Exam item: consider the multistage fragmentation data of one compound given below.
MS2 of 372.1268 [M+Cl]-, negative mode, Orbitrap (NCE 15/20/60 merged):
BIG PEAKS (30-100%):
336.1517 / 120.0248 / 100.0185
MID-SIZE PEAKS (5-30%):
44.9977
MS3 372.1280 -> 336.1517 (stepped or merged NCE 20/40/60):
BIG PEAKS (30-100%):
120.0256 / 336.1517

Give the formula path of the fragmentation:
C20H20ClFN3O- -(ClH)-> C20H19FN3O-
Q: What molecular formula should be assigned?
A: C20H20FN3O
Q: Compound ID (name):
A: 4-cyano-2-fluoro-N-[4-(2-methylpiperidin-1-yl)phenyl]benzamide
Q: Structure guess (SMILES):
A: CC1CCCCN1c1ccc(NC(=O)c2ccc(C#N)cc2F)cc1
